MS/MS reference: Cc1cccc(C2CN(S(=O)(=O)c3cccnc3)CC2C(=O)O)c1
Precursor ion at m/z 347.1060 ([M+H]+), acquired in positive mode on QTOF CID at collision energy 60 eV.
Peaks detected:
68.0508 -- 15 "C4H6N+"
78.0348 -- 28 "C5H4N+"
79.0426 -- 92 "C5H5N+"
80.0505 -- 69 "C5H6N+"
91.0554 -- 13 "C7H7+"
95.0374 -- 14 "C5H5NO+"
96.0454 -- 28 "C5H6NO+"
105.0705 -- 8 "C8H9+"
115.0557 -- 9 "C9H7+"
117.0694 -- 9 "C9H9+"
128.0632 -- 22 "C10H8+"
129.0698 -- 12 "C10H9+"
131.0869 -- 37 "C10H11+"
141.0699 -- 13 "C11H9+"
143.0737 -- 71 "C10H9N+"
158.0969 -- 100 "C11H12N+"
Ion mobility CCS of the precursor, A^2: 183.2
